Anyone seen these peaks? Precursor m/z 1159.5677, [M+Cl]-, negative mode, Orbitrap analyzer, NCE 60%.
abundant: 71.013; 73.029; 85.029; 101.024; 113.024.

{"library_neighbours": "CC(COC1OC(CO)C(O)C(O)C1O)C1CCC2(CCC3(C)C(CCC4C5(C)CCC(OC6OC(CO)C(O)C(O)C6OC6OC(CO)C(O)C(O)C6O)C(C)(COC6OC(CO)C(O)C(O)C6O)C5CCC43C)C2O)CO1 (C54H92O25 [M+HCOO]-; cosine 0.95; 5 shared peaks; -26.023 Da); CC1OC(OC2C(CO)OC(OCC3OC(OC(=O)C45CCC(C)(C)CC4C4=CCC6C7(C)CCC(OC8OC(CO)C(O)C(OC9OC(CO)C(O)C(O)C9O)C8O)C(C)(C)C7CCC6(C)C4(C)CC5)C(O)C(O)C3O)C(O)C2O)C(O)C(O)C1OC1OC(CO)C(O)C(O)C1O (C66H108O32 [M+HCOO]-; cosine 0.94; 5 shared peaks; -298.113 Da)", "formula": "C54H92O24", "class": "Steroidal glycosides", "np_class": "Terpenoids > Triterpenoids", "groups": "alcohol; glycoside; steroid-type tetracycle", "name": "Mogroside IV", "smiles": "CC(CCC(OC1OC(CO)C(O)C(O)C1OC1OC(CO)C(O)C(O)C1O)C(C)(C)O)C1CCC2(C)C3CC=C4C(CCC(OC5OC(COC6OC(CO)C(O)C(O)C6O)C(O)C(O)C5O)C4(C)C)C3(C)C(O)CC12C"}
